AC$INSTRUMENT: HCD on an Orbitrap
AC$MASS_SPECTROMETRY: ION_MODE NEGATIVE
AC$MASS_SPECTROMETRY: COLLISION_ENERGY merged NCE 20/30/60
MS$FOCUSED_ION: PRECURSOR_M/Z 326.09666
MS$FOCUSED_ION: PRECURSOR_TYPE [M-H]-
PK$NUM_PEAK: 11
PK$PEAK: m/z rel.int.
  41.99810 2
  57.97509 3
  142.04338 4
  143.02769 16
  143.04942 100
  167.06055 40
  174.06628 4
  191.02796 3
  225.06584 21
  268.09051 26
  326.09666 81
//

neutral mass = 327.1041
precursor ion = C17H16N3O2S-
fragments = 268.09051 C15H14N3S-; 143.04942 C10H7O-; 142.04338 C5H8N3S-
formula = C17H17N3O2S
rdbe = 11
groups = amide; benzene ring
smiles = CC(C)c1nnc(NC(=O)COc2ccc3ccccc3c2)s1
